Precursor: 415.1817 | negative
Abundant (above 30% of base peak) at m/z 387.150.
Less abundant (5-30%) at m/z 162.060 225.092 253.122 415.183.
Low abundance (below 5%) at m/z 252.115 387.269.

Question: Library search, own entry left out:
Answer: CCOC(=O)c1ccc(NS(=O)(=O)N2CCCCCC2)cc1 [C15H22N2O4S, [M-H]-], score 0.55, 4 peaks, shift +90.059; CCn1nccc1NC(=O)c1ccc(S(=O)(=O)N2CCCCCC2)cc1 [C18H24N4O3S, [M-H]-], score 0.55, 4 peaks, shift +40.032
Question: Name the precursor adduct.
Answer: [M-H]-
Question: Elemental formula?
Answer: C21H28N4O3S
Question: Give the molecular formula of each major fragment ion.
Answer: 387.150 C19H23N4O3S-; 162.060 C6H12NO2S-
Question: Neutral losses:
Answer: C2H4 (ethylene) to 387.150
Question: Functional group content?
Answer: amide; sulfonamide; benzene ring; pyrazole
Question: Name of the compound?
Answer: 3-(azepane-1-sulfonyl)-N-(3-cyclobutyl-1-methyl-1H-pyrazol-5-yl)benzamide
Question: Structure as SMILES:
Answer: Cn1nc(C2CCC2)cc1NC(=O)c1cccc(S(=O)(=O)N2CCCCCC2)c1
Question: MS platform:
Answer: Bruker timsTOF Pro 2
Question: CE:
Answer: 40 eV
Question: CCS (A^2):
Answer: 210.6
